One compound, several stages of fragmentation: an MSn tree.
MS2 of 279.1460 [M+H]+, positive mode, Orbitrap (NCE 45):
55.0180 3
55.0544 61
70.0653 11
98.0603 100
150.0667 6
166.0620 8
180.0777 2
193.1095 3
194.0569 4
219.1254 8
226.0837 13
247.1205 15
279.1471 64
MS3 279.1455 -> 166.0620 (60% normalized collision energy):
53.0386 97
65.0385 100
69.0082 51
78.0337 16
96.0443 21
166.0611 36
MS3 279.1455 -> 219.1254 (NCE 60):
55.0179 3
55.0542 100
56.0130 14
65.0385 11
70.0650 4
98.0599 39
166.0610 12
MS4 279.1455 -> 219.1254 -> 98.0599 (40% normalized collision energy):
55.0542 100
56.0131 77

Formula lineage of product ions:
C13H19N4O3+ -(C6H11NO)-> C7H8N3O2+
- Empirical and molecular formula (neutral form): C13H18N4O3
- Please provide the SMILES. COC(=O)C1CCc2nnc(C(=O)N3CCCC3)n2C1
